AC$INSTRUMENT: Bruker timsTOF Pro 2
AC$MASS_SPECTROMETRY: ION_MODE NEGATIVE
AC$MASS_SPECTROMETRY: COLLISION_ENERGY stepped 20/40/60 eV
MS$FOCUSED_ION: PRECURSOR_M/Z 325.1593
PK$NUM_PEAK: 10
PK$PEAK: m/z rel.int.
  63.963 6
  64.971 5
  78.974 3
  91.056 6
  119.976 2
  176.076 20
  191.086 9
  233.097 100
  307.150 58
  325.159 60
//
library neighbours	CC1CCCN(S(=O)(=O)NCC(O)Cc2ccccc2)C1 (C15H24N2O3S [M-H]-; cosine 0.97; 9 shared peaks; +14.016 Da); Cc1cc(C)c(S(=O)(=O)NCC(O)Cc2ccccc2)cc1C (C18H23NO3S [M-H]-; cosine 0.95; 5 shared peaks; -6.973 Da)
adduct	[M-H]-
formula	C16H26N2O3S
precursor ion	C16H25N2O3S-
neutral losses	H2O (water) to 307.150, C7H8 (toluene) to 233.097
smiles	CC1CC(C)CN(S(=O)(=O)NCC(O)Cc2ccccc2)C1
name	1-{[(3,5-dimethylpiperidin-1-yl)sulfonyl]amino}-3-phenylpropan-2-ol
